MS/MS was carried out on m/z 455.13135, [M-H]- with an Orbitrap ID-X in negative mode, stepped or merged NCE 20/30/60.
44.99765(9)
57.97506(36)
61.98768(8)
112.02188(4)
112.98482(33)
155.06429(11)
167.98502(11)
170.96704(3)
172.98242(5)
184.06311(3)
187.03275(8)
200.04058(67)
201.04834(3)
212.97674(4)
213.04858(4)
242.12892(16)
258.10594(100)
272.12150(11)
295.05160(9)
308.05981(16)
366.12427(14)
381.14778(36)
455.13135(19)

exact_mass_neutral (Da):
456.1387
Formulas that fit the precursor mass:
C23H25ClN4O2S (-0.1 ppm), C14H29N6O5PS2 (+1.7 ppm), C10H24ClF3N10O3S (-1.7 ppm), C26H18F2N4O2 (-2.5 ppm); 159 CHNOPSFCl formulas within 5 ppm
What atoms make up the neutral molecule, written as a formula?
C23H25ClN4O2S
SMILES:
COc1ccc(NC(=O)CSC2=NC3(CCN(C)CC3)N=C2c2ccccc2)cc1Cl
